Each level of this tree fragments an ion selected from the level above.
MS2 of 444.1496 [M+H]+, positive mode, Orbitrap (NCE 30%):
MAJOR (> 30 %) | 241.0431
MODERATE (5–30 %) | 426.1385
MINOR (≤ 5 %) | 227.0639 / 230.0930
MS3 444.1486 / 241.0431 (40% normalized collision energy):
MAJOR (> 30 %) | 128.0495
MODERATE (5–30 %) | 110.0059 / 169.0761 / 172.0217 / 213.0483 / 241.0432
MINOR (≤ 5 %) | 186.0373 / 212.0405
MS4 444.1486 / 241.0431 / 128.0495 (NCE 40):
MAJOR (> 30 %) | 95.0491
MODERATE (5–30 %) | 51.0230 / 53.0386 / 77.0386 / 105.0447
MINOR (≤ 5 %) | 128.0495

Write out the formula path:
C24H22N5O2S+, minus C11H13N3O gives C13H9N2OS+
MolecularFormula: C24H21N5O2S
Connectivity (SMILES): Cc1nn(-c2ccccc2)c2sc(C(=O)Nc3c(C)n(C)n(-c4ccccc4)c3=O)cc12
